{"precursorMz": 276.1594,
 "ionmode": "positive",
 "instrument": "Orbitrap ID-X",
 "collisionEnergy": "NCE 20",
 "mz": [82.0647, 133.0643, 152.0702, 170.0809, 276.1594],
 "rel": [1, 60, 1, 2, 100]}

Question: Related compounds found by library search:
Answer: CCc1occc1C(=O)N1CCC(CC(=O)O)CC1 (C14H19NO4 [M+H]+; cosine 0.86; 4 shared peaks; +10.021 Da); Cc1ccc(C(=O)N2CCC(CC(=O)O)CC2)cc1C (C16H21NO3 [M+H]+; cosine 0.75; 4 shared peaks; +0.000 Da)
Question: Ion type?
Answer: [M+H]+
Question: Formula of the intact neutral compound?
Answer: C16H21NO3
Question: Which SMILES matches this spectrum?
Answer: N1(C(=O)c2cccc(C)c2C)CCC(CC(=O)O)CC1
